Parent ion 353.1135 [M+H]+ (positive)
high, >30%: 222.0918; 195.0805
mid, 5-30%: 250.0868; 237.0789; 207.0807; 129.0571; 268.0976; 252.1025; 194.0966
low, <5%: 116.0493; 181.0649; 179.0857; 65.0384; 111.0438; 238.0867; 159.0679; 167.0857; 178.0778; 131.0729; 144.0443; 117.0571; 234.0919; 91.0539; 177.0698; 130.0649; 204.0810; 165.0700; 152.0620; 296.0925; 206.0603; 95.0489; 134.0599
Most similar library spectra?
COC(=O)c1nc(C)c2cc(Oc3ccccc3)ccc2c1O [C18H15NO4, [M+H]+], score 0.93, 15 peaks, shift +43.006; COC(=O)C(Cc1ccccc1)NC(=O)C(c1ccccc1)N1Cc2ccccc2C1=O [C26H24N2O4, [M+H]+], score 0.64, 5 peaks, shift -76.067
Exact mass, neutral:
352.1059
Assigned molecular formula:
C19H16N2O5
Top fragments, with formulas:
252.1025 C16H14NO2+, 250.0868 C16H12NO2+, 238.0867 C15H12NO2+, 237.0789 C15H11NO2+, 222.0918 C15H12NO+, 194.0966 C14H12N+, 129.0571 C9H7N+, 65.0384 C5H5+
Total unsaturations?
13
Identify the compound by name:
Roxadustat
Predicted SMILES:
Cc1nc(C(=O)NCC(=O)O)c(O)c2ccc(Oc3ccccc3)cc12
Which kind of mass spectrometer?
Orbitrap ID-X
Energy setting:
NCE 60
